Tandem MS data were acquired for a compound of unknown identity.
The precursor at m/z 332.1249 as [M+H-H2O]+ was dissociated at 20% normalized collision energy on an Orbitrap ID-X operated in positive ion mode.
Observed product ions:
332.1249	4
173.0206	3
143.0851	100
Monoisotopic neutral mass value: 349.1290
Any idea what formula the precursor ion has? C19H17F3NO+
Assigned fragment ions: 173.0206 C8H4F3O+, 143.0851 C11H11+
Write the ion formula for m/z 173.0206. C8H4F3O+
Neutral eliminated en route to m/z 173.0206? C11H13N
Anyone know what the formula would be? C19H18F3NO2
Anyone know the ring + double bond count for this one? 10
What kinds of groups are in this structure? amide, alcohol, benzene ring, trifluoromethyl
What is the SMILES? O=C(NCC1(O)CCc2ccccc2C1)c1ccccc1C(F)(F)F
